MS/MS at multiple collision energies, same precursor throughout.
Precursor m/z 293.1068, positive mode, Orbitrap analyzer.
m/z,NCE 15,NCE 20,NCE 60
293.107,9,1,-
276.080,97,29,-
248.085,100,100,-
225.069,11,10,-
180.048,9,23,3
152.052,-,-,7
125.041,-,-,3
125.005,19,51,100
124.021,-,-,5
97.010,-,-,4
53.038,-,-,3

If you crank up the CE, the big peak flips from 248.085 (C12H14N3OS+) to 125.005 (C6H5OS+).
{"adduct": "[M+H]+", "fragments": "276.080 C13H14N3O2S+, 248.085 C12H14N3OS+, 225.069 C10H13N2O2S+, 180.048 C9H10NOS+, 125.005 C6H5OS+", "formula": "C13H16N4O2S", "smiles": "Cc1csc(C(=O)NC(C)(Cn2cccn2)C(N)=O)c1"}
